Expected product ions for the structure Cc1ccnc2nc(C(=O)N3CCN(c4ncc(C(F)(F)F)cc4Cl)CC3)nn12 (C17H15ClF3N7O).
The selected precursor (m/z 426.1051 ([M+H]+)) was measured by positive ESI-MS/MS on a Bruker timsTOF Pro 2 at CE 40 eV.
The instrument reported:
# m/z|rel. int.
93.0448|2.9
135.0670|4.6
160.0622|25.9
161.0463|75.0
203.0189|7.5
204.0886|100.0
223.0249|60.9
230.1041|38.1
231.1015|15.9
249.0404|4.2
250.0361|5.5
292.0455|4.4
347.0859|4.0
383.0626|8.8
406.0987|17.4
426.1036|5.8
